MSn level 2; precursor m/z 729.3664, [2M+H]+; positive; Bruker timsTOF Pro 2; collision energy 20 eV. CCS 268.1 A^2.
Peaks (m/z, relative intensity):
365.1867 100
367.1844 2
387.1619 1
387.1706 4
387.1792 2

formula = C22H24N2O3
rdbe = 12
